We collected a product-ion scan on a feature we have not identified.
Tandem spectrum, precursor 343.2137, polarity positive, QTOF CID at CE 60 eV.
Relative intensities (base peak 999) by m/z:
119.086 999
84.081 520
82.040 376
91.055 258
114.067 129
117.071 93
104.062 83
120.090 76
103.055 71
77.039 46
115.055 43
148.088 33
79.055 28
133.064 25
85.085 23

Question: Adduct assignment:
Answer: [M+H]+
Question: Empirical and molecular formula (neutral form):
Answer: C19H26N4O2
Question: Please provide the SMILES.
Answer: COCc1n[nH]c(C2CCCCN2C(=O)Cc2c(C)cccc2C)n1
Question: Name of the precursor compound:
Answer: 2-(2,6-dimethylphenyl)-1-{2-[3-(methoxymethyl)-1H-1,2,4-triazol-5-yl]piperidin-1-yl}ethan-1-one
